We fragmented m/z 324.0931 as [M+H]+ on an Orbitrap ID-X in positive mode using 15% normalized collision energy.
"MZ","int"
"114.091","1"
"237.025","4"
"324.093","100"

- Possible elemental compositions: C15H18ClN3OS (-0.3 ppm), C14H20Cl2FNO2 (+1.0 ppm), C7H13F4N5O5 (+1.7 ppm), C12H13N5O6 (-2.4 ppm); 30 CHNOPSFCl formulas within 5 ppm
- Identify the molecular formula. C15H18ClN3OS
- Note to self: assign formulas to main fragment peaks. 237.025 C11H10ClN2S+
- Molecular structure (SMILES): OCCN1CCN(c2nc(-c3ccc(Cl)cc3)cs2)CC1
